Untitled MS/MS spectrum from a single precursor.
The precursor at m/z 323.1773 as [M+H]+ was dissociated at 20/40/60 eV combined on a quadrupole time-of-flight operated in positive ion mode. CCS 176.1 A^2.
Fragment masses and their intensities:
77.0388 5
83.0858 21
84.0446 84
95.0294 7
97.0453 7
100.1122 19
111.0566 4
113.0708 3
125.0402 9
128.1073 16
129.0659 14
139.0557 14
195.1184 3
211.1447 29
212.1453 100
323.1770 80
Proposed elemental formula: C17H23FN2O3. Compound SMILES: CC(C)(C)C(COc1ccccc1F)NC(=O)C1CCC(=O)N1.
